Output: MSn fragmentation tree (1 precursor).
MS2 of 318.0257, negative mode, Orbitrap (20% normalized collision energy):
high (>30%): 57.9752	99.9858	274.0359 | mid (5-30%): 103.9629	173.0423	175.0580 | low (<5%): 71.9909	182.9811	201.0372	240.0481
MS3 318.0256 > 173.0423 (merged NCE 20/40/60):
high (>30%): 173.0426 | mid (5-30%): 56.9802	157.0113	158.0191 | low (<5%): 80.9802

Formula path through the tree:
C15H12NO3S2- -(C4H3NO3S)-> C11H9S-
Q: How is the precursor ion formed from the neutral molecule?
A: [M-H]-
Q: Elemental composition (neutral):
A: C15H13NO3S2
Q: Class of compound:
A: Carboxylic acids and derivatives / Amino acids, peptides, and analogues
Q: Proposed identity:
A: Epalrestate
Q: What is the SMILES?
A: CC(=Cc1ccccc1)C=C1SC(=S)N(CC(=O)O)C1=O
